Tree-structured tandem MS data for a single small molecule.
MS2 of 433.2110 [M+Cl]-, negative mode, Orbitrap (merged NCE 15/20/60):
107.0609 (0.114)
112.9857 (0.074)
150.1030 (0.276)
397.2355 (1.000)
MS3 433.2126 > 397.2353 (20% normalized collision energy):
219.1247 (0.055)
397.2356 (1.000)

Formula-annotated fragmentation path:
C21H30ClN6O2- -(ClH)-> C21H29N6O2-
{"formula": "C21H30N6O2", "smiles": "Cc1cc(N2CCN(C(=O)c3n[nH]c4c3CC(C)OC4C)CC2)nc(C(C)C)n1"}
